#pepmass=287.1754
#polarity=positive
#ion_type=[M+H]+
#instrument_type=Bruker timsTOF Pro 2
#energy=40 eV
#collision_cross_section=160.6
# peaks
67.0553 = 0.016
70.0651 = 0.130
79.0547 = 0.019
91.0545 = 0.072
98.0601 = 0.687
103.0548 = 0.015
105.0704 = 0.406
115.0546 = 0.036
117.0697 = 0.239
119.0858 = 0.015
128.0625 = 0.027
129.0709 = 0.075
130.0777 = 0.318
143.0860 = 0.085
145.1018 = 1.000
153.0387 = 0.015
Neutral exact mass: 286.1681
Ion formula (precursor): C17H23N2O2+
Fragmentation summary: 145.1018 C11H13+, 130.0777 C10H10+, 117.0697 C9H9+, 105.0704 C8H9+, 98.0601 C5H8NO+
What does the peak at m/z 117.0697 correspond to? C9H9+
For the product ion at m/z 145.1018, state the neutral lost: C6H10N2O2
Do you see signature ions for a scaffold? 91.0545 = benzyl/tropylium, 70.0651 = pyrrolinium (proline/pyrrolidine immonium)
Predicted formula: C17H22N2O2
What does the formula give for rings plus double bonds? 8
What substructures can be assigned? amide, lactam, benzene ring, pyrrolidine
Annotated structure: C1CCN(C(=O)C2CCCC(=O)N2)C1c1ccc(C)cc1
Assigned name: (6R)-6-[2-(4-methylphenyl)pyrrolidine-1-carbonyl]piperidin-2-one
